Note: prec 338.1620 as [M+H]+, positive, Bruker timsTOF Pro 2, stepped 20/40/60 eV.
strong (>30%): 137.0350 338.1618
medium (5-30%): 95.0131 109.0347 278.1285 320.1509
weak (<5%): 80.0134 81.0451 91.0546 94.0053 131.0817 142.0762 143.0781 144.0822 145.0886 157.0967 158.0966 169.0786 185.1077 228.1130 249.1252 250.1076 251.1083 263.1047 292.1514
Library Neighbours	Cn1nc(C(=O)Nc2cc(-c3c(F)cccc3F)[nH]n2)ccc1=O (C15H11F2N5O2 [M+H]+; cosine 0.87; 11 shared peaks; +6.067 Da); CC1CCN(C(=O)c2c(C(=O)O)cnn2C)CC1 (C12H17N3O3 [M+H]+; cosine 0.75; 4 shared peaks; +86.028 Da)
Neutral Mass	337.1539
Candidate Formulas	C16H24N3O3P (-2.4 ppm), C18H19N5O2 (+2.5 ppm), C15H23ClF3N3 (+4.3 ppm); 37 CHNOPSFCl formulas within 10 ppm
Formula	C18H19N5O2
Smiles	c1(-c2cc(NC(=O)c3ccc(=O)n(C)n3)[nH]n2)cc(C)c(C)cc1C
